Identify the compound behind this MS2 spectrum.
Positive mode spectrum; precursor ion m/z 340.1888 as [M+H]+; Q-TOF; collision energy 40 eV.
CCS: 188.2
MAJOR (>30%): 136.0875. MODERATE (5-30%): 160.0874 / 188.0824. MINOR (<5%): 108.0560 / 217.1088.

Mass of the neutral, [M+H]+ basis: 340.1888 - 1.0073 = 339.1815 Da
Entry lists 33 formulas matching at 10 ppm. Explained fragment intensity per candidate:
C14H22FN7O2 -1.1 ppm, 100%
C14H30NO6P +1.3 ppm, 100%
C19H24F3NO +1.5 ppm, 100%
C17H21N7O +2.3 ppm, 100%
C21H25NO3 -5.7 ppm, 100%
Fragment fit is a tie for C17H21N7O and C21H25NO3. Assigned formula C17H21N7O (+2.3 ppm, RDBE 11).
Key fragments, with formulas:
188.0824 C10H10N3O+, loss of C7H12N4
160.0874 C9H10N3+, loss of C8H12N4O
136.0875 C7H10N3+, loss of C10H12N4O
108.0560 C5H6N3+, loss of C12H16N4O
Here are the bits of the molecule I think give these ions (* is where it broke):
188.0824 *C(=O)c1cc(C)nc2c1c(C)nn2C
160.0874 *c1cc(C)nc2c1c(C)nn2C
136.0875 *CCc1nnc2n1CCC2
108.0560 *c1nnc2n1CCC2
With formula C17H21N7O, the structure that explains the spectrum is Cc1cc(C(=O)NCCc2nnc3n2CCC3)c2c(C)nn(C)c2n1.
Isomers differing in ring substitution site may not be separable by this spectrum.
